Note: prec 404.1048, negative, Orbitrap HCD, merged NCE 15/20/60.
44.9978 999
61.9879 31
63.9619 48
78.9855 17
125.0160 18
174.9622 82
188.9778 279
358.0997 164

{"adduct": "[M+HCOO]-", "candidate_formulas": "C15H22ClN3O3S (-1.2 ppm), C11H20F3N5OS2 (+1.3 ppm), C22H18NO2P (-2.6 ppm); 45 CHNOPSFCl formulas within 5 ppm", "formula": "C15H22ClN3O3S", "fragments": "358.0997 C15H21ClN3O3S-; 188.9778 C7H6ClO2S-; 174.9622 C6H4ClO2S-; 63.9619 O2S-", "neutral_losses": "CH2O2 (formic acid from the adduct) to 358.0997", "smiles": "c1cc(Cl)ccc1S(=O)(=O)CCNC(=O)N1CCN(CC)CC1"}
